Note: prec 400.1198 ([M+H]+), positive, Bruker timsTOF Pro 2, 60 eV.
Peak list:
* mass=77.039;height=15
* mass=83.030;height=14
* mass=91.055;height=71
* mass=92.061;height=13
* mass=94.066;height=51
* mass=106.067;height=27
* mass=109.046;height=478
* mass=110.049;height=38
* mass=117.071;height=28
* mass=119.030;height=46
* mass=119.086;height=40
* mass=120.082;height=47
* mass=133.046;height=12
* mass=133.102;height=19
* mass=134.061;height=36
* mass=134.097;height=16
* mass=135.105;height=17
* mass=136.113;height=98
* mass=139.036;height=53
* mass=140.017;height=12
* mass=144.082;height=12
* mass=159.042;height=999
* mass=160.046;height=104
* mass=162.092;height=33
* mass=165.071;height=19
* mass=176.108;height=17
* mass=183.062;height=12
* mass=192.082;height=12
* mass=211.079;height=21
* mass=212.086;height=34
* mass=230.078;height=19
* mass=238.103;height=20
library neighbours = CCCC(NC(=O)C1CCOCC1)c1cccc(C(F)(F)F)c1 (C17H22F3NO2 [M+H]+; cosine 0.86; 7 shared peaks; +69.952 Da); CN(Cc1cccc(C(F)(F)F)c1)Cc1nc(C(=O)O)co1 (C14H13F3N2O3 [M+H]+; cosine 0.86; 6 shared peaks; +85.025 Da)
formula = C19H20F3NO3S
fragments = 159.042 C8H6F3+
groups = amide, sulfone, benzene ring, trifluoromethyl
smiles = CC(C)c1cccc(NC(=O)CS(=O)(=O)Cc2ccccc2C(F)(F)F)c1
